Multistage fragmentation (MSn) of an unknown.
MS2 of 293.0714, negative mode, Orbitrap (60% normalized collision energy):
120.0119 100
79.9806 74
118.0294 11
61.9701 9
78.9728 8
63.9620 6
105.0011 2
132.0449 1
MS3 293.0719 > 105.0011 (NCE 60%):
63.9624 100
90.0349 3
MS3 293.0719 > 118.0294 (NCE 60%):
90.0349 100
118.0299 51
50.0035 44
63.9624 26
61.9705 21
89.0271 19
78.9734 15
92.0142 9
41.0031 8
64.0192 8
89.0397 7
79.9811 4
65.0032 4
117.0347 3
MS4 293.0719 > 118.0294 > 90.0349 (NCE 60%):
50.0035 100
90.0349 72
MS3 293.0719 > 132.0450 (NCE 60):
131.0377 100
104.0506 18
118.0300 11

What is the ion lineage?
C12H13N4O3S- -(C9H8N4O)-> C3H5O2S-
- Precursor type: [M-H]-
- What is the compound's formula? C12H14N4O3S
- Which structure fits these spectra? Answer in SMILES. O=S(=O)(NCc1cn(-c2ccc(O)cc2)nn1)C1CC1
